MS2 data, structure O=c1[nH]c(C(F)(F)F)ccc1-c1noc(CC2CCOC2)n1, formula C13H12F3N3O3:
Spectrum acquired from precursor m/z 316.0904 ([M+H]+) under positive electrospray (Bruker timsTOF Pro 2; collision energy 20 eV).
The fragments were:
strong (over 30%): 204.038 [C7H5F3N3O+], 270.049 [C11H7F3N3O2+], 288.059 [C11H9F3N3O3+], 316.091 [C13H13F3N3O3+] | medium (5 to 30%): 69.034 [C4H5O+], 112.076, 205.022, 216.039 [C8H5F3N3O+], 242.054 [C10H7F3N3O+], 244.070 [C10H9F3N3O+], 250.043 [C11H6F2N3O2+], 298.079 [C13H11F3N3O2+]
CCS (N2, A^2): 162.4
